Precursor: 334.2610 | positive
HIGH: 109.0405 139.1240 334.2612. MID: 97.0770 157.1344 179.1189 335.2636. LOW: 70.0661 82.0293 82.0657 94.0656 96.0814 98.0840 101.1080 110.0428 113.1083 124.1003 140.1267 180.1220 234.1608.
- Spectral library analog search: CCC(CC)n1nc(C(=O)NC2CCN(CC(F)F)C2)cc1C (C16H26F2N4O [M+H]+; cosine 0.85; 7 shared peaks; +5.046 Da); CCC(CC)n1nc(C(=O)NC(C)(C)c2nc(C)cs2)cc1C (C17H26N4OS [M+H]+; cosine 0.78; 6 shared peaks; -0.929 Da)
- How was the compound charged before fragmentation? [M+H]+
- How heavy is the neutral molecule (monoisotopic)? 333.2529
- Candidate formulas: C16H36N3O2P (-2.4 ppm), C18H31N5O (+2.6 ppm), C18H39NS2 (+4.0 ppm), C15H35N5OS (-7.5 ppm); 7 CHNOPSFCl formulas within 10 ppm
- Empirical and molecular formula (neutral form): C18H31N5O
- Peak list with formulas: 179.1189 C10H15N2O+; 139.1240 C8H15N2+; 109.0405 C5H5N2O+
- Enter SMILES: CCC(CC)n1ncc(C(=O)N2CC(N3CCN(C)CC3)C2)c1C
- MS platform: Bruker timsTOF Pro 2
- CE: stepped 20/40/60 eV
- CCS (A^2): 188.2
